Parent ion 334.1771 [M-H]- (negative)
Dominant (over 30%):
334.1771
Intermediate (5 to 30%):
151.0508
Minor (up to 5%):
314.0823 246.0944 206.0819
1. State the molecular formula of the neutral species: C17H25N3O4
2. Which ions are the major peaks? 151.0508 C7H7N2O2-
3. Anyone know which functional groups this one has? amide, alcohol, tertiary amine, nitro, benzene ring, piperidine
4. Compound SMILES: Cc1c(NC(=O)C(C)N2CCCC(C(C)O)C2)cccc1[N+](=O)[O-]
5. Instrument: Orbitrap ID-X
6. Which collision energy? NCE 20
